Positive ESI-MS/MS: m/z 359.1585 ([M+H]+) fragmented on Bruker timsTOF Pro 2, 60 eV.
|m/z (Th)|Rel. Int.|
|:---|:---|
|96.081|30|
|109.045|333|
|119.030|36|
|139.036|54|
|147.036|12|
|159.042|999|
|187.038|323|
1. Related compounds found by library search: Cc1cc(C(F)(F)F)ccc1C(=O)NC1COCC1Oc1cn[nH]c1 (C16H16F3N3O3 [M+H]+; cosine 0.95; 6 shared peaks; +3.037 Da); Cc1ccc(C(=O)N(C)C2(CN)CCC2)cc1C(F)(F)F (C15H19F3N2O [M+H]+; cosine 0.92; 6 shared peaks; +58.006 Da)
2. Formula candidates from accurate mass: C17H21F3N2O3 (+2.2 ppm), C14H26Cl2F2N4 (+2.7 ppm), C25H20F2 (-5.8 ppm), C17H27ClN2O2S (+8.5 ppm); 74 CHNOPSFCl formulas within 10 ppm
3. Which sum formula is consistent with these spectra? C17H21F3N2O3
4. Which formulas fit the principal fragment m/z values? 159.042 C8H6F3+, 96.081 C6H10N+
5. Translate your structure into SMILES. CNC(=O)CC1(O)CCCN(C(=O)c2ccc(C(F)(F)F)cc2C)C1
